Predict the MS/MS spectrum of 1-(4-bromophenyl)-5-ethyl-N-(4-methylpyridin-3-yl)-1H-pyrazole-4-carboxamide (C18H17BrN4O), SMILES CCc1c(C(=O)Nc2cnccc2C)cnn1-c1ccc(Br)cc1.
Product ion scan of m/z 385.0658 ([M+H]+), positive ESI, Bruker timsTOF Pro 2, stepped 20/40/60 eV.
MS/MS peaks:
strong (>30%): 385.0662 [C18H18BrN4O+] 276.9977 [C12H10BrN2O+]
medium (5-30%): 135.0560 [C7H7N2O+] 197.0712 [C12H9N2O+] 169.0769 [C11H9N2+] 109.0766 [C6H9N2+] 155.0609 261.9737 [C11H7BrN2O+]
Collision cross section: 192.9
